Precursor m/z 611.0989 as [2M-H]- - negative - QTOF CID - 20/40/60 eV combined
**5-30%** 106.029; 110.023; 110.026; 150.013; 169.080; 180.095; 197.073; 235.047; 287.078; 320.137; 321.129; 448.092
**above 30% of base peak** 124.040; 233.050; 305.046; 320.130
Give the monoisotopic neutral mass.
306.0520
Molecular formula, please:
C13H11ClN4O3
MS2 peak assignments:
110.026 C5H4NO2-
Write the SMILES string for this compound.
c1ccc(-n2cc(C(=O)NC3(C(=O)O)CC3)nn2)c(Cl)c1
